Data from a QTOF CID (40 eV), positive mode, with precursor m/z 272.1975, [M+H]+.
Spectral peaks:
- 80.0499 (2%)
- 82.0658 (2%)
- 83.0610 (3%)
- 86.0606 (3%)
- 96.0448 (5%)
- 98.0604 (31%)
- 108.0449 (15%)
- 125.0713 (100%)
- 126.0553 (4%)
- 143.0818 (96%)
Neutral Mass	271.1896
Precursor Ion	C13H26N3O3+
Formula	C13H25N3O3
Groups	amide; alcohol; tertiary amine; pyrrolidine
Smiles	CC(C)N(C(=O)CN1CCC(O)(C(N)=O)C1)C(C)C
Name	1-{[bis(propan-2-yl)carbamoyl]methyl}-3-hydroxypyrrolidine-3-carboxamide
